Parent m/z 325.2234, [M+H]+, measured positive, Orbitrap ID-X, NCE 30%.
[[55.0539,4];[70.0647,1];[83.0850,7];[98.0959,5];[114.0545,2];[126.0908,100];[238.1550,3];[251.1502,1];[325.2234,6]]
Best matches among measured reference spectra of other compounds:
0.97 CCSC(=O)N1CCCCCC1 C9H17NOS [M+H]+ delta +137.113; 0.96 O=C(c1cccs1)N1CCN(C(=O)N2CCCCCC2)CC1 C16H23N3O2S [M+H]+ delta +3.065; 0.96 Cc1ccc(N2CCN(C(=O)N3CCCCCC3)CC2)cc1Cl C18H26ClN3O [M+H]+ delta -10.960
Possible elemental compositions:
C16H28N4O3 (-0.1 ppm), C14H30F2N4S (+0.6 ppm), C9H28N10OS (-2.2 ppm), C11H29ClN8O (+2.6 ppm), C13H29FN4O4 (-3.6 ppm); 8 CHNOPSFCl formulas within 5 ppm
Candidate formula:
C16H28N4O3
Identify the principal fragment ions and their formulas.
238.1550 C12H20N3O2+, 126.0908 C7H12NO+, 98.0959 C6H12N+, 83.0850 C6H11+, 55.0539 C4H7+
Annotation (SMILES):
O=C(N1CCCCCC1)N1CCN(C(=O)N2CCOCC2)CC1
